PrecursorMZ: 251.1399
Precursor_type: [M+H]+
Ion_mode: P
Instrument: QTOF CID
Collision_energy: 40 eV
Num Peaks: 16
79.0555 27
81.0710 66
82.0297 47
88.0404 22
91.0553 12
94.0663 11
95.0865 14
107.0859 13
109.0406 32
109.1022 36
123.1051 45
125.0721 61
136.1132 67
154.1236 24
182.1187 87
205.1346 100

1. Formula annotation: C13H18N2O3
2. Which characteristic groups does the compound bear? carboxylic acid, tertiary amine, pyrrolidine
3. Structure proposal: O=C(O)C1CC2CCCCC2N1Cc1ccon1
